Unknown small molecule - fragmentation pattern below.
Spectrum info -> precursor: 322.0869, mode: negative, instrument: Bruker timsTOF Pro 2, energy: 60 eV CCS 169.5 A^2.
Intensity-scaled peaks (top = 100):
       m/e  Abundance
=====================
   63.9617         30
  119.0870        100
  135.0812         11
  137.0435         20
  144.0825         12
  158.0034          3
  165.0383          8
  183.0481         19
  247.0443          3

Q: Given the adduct [M-H]-, what is the neutral mass? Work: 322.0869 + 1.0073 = 323.0942 Da.
The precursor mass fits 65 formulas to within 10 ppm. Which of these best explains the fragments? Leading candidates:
C14H17N3O4S +0.6 ppm, 100%
C11H18FN3O5S -2.9 ppm, 100%
C12H22NO5PS -4.5 ppm, 100%
Fragment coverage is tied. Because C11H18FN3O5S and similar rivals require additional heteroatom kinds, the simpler C14H17N3O4S is chosen (+0.6 ppm; RDBE 8).
So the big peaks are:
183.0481 C9H11O2S-, loss of C5H5N3O2
165.0383 C9H9OS-, loss of C5H7N3O3
158.0034 C4H4N3O2S-, loss of C10H12O2
137.0435 C8H9S-, loss of C6H7N3O4
119.0870 C9H11-, loss of C5H5N3O4S
63.9617 O2S-, loss of C14H16N3O2
The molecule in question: 1-methyl-4-(2,4,6-trimethylbenzenesulfonamido)-1H-pyrazole-5-carboxylic acid (C14H17N3O4S), SMILES Cc1cc(C)c(S(=O)(=O)Nc2cnn(C)c2C(=O)O)c(C)c1.
